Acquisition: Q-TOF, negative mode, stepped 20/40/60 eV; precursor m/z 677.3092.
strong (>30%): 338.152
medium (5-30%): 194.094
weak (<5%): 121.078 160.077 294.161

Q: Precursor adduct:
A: [2M-H]-
Q: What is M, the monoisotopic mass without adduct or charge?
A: 339.1583
Q: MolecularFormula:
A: C19H21N3O3
Q: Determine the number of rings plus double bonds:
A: 11
Q: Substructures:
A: carboxylic acid; amide; benzene ring; pyrrolidine; imidazole
Q: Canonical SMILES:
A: Cn1cncc1C1CN(C(=O)C2CCc3ccccc32)CC1C(=O)O
